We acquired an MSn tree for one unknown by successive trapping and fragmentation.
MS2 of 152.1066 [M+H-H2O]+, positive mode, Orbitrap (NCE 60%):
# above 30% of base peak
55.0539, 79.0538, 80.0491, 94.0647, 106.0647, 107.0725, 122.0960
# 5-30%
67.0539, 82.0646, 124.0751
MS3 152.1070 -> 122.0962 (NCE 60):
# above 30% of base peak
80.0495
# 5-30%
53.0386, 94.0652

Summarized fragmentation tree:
C9H14NO+ -(CH2O)-> C8H12N+
Question: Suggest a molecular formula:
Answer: C9H15NO2
Question: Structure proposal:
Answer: O=C(O)C1CC2CCCCN2C1
Question: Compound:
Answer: octahydroindolizine-2-carboxylic acid
